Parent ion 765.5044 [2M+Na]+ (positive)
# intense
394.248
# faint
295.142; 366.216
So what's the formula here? C22H33N3O2. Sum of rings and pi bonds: 8. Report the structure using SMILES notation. O=C(CCCNC(=O)NC1CCCCC1)NCC1(c2ccccc2)CCC1. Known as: 4-[(cyclohexylcarbamoyl)amino]-N-[(1-phenylcyclobutyl)methyl]butanamide. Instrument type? Bruker timsTOF Pro 2. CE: 20/40/60 eV combined. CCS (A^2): 286.3.
